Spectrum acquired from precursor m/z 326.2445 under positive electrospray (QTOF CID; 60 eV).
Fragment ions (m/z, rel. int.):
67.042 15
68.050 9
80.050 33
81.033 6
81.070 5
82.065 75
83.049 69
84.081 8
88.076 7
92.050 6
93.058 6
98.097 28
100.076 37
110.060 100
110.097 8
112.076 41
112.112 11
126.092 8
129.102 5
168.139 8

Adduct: [M+H]+
Formula: C17H31N3O3
Groups: amide; methoxy; secondary amine; tertiary amine; morpholine; pyrrolidine
Smiles: CCC1CN(C(=O)C2(COC)CCNC2)CC1N1CCOCC1
